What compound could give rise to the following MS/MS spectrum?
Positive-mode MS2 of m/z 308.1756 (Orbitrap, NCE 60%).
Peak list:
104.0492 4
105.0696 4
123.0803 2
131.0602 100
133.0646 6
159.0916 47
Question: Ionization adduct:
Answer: [M+H]+
Question: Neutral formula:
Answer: C19H21N3O
Question: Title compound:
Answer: N-[(1-ethyl-1H-indazol-3-yl)methyl]-3,5-dimethylbenzamide
Question: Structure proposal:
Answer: CCn1nc(CNC(=O)c2cc(C)cc(C)c2)c2ccccc21
